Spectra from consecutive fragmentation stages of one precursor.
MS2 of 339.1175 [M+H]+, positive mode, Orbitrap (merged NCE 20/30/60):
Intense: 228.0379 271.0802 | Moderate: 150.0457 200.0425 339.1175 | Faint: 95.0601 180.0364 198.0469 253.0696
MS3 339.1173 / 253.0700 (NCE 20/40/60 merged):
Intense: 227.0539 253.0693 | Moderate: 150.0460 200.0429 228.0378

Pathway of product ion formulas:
C14H14F3N6O+, minus C3H6N2O gives C11H8F3N4+
1. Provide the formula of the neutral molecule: C14H13F3N6O
2. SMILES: n1cc(C(=O)NCCn2cccn2)cc2c(C(F)(F)F)nn(C)c12
